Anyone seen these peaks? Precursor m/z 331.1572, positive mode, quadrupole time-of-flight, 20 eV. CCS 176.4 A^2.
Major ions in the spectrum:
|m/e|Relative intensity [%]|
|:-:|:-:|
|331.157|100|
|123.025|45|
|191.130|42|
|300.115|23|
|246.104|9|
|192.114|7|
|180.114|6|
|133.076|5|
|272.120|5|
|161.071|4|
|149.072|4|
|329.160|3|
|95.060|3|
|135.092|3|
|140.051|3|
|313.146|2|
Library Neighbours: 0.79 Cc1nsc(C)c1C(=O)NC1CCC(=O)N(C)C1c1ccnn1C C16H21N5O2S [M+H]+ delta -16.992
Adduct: [M+H]+
Formula: C17H19FN4O2
Fragments: 300.115 C16H15FN3O2+, 246.104 C13H13FN3O+, 123.025 C7H4FO+
Neutral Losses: CH5N (methylamine) to 300.115
Groups: amide, benzene ring, pyrrolidine, pyrazole, aryl fluoride
Smiles: CNC(=O)C1CN(C(=O)c2ccccc2F)CC1c1cnn(C)c1
